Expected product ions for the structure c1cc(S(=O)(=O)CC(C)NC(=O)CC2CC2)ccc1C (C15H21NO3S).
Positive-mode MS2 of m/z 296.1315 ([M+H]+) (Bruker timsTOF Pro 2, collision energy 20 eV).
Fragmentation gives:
s (> 30 %): 214.090 | m (5–30 %): 155.017, 197.064, 216.087, 296.132 | w (≤ 5 %): 91.055, 240.070
CCS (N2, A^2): 167.9
